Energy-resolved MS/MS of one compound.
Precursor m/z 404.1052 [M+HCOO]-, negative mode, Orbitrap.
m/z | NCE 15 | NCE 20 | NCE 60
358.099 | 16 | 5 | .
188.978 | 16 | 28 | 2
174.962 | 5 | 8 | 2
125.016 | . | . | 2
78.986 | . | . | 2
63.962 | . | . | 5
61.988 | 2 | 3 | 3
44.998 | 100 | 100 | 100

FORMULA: C15H22ClN3O3S
SMILES: CCN1CCN(C(=O)NCCS(=O)(=O)c2ccc(Cl)cc2)CC1
